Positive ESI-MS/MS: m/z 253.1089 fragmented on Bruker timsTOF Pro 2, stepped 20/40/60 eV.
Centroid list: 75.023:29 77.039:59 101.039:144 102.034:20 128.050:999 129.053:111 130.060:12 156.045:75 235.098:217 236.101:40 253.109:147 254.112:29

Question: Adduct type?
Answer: [M+H]+
Question: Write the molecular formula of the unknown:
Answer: C14H12N4O
Question: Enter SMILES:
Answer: Cc1c[nH]nc1NC(=O)c1ccc2ccccc2n1
